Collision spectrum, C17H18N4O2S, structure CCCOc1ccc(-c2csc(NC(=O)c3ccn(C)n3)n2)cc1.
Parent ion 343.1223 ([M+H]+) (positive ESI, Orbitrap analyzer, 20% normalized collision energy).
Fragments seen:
[mz:109.0392 int:13 C5H5N2O+, mz:127.0497 int:17, mz:325.1118 int:2 C17H17N4OS+, mz:343.1222 int:100 C17H19N4O2S+]
